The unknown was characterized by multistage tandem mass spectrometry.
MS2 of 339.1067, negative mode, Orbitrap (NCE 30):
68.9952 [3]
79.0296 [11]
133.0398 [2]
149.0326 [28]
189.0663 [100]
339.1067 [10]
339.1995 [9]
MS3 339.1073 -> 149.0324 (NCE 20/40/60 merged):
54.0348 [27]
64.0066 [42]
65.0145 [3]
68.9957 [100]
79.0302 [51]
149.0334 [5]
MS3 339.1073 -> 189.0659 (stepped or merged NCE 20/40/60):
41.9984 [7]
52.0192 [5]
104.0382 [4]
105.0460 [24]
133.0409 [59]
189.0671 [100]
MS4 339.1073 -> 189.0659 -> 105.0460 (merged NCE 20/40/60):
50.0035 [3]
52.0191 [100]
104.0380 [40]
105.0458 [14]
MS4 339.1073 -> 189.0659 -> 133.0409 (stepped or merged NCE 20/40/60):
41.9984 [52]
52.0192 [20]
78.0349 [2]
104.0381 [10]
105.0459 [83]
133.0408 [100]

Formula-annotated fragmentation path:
C15H14F3N4O2- -(C10H10N2O2)-> C5H4F3N2-
C15H14F3N4O2- -(C5H5F3N2)-> C10H9N2O2- -(C4H4O2)-> C6H5N2-
C15H14F3N4O2- -(C5H5F3N2)-> C10H9N2O2- -(C3H4O)-> C7H5N2O-
{"adduct": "[M-H]-", "formula": "C15H15F3N4O2", "smiles": "CCC(=O)Nc1ccc(NC(=O)c2cc(C(F)(F)F)nn2C)cc1"}
